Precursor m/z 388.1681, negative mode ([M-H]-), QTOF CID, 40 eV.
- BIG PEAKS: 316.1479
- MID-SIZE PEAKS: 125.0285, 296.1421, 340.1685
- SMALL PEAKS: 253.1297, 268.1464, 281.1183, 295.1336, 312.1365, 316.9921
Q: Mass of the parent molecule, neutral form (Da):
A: 389.1751
Q: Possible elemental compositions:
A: C20H24FN3O4 (+0.8 ppm), C13H32N3O6PS (+1.1 ppm), C17H24N7O2P (+6.3 ppm); 94 CHNOPSFCl formulas within 10 ppm
Q: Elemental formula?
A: C20H24FN3O4
Q: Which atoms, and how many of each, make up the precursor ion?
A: C20H23FN3O4-
Q: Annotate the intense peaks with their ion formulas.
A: 316.1479 C17H19FN3O2-, 125.0285 C6H4FNO-
Q: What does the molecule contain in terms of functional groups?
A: carboxylic acid, amide, benzene ring, pyrazole, aryl fluoride
Q: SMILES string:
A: CC(Oc1ccc(NC(=O)c2cn(C)nc2C2CCCCC2)cc1F)C(=O)O
Q: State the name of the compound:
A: 2-[4-(3-cyclohexyl-1-methyl-1H-pyrazole-4-amido)-2-fluorophenoxy]propanoic acid
